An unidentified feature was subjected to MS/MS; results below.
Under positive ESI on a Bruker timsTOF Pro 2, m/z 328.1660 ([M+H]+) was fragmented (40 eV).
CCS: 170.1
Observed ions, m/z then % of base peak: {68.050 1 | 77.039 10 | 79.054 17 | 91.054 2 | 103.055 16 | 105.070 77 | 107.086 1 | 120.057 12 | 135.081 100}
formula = C18H21N3O3
groups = amide, methoxy, benzene ring, pyrimidine
smiles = COc1ccccc1CCN(C)C(=O)c1cc(=O)[nH]c(C2CC2)n1
